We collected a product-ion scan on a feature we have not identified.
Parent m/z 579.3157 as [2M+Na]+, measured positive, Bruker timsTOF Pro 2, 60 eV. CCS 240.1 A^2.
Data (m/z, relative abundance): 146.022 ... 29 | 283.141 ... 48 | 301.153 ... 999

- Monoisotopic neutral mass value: 278.1630
- Ion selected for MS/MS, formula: C30H44N4NaO6+
- Determine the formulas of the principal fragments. 301.153 C15H22N2NaO3+; 283.141 C15H20N2NaO2+
- Deduce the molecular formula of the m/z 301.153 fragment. C15H22N2NaO3+
- What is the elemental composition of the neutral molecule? C15H22N2O3
- Degrees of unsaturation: 6
- Key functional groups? amide, alcohol, pyridine
- SMILES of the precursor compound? CCOC1CC(O)(CNC(=O)c2ccccn2)C1(C)C
